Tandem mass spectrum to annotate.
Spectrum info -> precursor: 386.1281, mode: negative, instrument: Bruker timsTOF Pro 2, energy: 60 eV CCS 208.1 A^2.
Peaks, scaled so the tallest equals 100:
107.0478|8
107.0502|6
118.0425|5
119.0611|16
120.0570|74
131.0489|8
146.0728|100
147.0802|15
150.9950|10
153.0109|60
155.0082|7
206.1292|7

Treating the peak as [M-H]- leaves a neutral of 386.1281 + 1.0073 = 387.1354 Da.
Formula: C20H22ClN3O3, +1.1 ppm, RDBE 11 (one of 110 candidates at 10 ppm).
Diagnostic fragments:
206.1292 C11H16N3O-, loss of C9H5ClO2
153.0109 C8H6ClO-, loss of C12H15N3O2
150.9950 C8H4ClO-, loss of C12H17N3O2
146.0728 C8H8N3-, loss of C12H13ClO3
131.0489 C9H7O-, loss of C11H14ClN3O2
120.0570 C6H6N3-, loss of C14H15ClO3
119.0611 C7H7N2-, loss of C13H14ClNO3
Structural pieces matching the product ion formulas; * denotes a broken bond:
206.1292 *Nc1ccc(N2CC(C)OC(C)C2)nc1
153.0109 *C1Cc2cc(Cl)ccc2O1
150.9950 *C1Cc2cc(Cl)ccc2O1
Structure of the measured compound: 5-chloro-N-[6-(2,6-dimethylmorpholin-4-yl)pyridin-3-yl]-2,3-dihydro-1-benzofuran-2-carboxamide, C20H22ClN3O3, CC1CN(c2ccc(NC(=O)C3Cc4cc(Cl)ccc4O3)cn2)CC(C)O1.
A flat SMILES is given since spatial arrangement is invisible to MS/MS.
